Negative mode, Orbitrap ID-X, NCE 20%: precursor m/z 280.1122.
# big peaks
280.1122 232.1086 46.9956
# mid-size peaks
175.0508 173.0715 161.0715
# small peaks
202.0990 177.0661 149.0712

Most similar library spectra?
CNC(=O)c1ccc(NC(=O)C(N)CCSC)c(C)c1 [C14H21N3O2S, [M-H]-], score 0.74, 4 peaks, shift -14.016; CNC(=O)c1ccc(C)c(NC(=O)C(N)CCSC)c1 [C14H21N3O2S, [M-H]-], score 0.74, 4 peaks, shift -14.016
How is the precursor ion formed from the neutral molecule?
[M-H]-
Possible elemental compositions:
C12H21ClFNO3 (+0.3 ppm), C13H19N3O2S (-1.1 ppm), C8H20ClN7S (+1.9 ppm), C15H20ClNO2 (+4.3 ppm); 10 CHNOPSFCl formulas within 5 ppm
Give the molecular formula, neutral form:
C13H19N3O2S
Major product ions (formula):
232.1086 C12H14N3O2-, 173.0715 C10H9N2O-, 46.9956 CH3S-
Identify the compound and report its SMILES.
CNC(=O)c1cccc(NC(=O)C(N)CCSC)c1
